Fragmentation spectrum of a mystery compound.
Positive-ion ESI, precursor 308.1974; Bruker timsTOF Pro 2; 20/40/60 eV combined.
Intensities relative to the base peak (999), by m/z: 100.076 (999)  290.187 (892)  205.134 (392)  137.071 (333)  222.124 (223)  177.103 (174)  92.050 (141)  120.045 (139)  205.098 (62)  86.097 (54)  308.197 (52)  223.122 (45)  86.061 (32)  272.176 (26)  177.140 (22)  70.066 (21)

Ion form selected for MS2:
[M+H]+
What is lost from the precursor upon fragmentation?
H2O (water) to 290.187
MolecularFormula:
C16H25N3O3
SMILES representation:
C(C)(NC(=O)c1ccc(CN2CCOCC2)cn1)C(C)(C)O
Name:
N-[(2S)-3-hydroxy-3-methylbutan-2-yl]-5-[(morpholin-4-yl)methyl]pyridine-2-carboxamide
